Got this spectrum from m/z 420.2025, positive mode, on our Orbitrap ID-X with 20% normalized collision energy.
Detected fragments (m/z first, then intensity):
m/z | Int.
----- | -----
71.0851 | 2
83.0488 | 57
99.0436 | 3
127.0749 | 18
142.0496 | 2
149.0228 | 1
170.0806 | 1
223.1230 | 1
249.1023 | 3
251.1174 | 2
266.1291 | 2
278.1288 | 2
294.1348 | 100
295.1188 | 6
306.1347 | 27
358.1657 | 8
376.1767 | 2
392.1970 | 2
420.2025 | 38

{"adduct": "[M+H]+", "formula": "C23H25N5O3", "smiles": "CCc1ccc(-n2nnc(C(=O)N3CCC4(CC3)OCCO4)c2-c2cccnc2)cc1"}
